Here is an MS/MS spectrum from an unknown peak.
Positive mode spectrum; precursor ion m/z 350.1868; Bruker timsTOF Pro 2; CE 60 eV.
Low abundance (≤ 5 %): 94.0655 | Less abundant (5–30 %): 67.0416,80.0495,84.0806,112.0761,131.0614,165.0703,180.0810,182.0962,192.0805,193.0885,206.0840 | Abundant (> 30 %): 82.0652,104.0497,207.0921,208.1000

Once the [M+H]+ adduct is accounted for, M = 350.1868 - 1.0073 = 349.1795 Da.
10 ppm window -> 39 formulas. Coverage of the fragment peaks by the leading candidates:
C21H23N3O2 +1.4 ppm, 100%
C14H20FN9O +5.8 ppm, 89%
C16H21F2N7 -9.0 ppm, 88%
C17H19N9 +9.1 ppm, 97%
Most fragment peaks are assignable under C21H23N3O2, so it is kept (+1.4 ppm, RDBE 12).
Product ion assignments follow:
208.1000 C14H12N2+, loss of C7H12NO2
207.0921 C14H11N2+, loss of C7H13NO2
206.0840 C14H10N2+, loss of C7H14NO2
193.0885 C14H11N+, loss of C7H13N2O2
84.0806 C5H10N+, loss of C16H14N2O2; tetrahydropyridinium (piperidine type)
82.0652 C5H8N+, loss of C16H16N2O2
80.0495 C5H6N+, loss of C16H18N2O2
Structural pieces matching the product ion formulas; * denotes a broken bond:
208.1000 *Nc1c(-c2ccccc2)[nH]c2ccccc12
207.0921 *Nc1c(-c2ccccc2)[nH]c2ccccc12
206.0840 *Nc1c(-c2ccccc2)[nH]c2ccccc12
193.0885 *c1c(-c2ccccc2)[nH]c2ccccc12
Our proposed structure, CON1CCC(C(=O)Nc2c(-c3ccccc3)[nH]c3ccccc23)CC1, matches the formula C21H23N3O2.
